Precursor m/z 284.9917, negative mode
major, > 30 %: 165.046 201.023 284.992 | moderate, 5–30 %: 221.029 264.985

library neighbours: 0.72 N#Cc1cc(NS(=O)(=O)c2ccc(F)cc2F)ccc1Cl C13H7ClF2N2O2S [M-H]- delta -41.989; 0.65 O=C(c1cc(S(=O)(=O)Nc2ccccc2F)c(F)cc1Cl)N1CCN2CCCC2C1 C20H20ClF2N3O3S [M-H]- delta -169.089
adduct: [M-H]-
formula: C11H8ClFN2O2S
smiles: O=S(=O)(Nc1ccncc1)c1c(F)cccc1Cl
instrument: Bruker timsTOF Pro 2
collision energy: 20 eV
ccs: 153.3
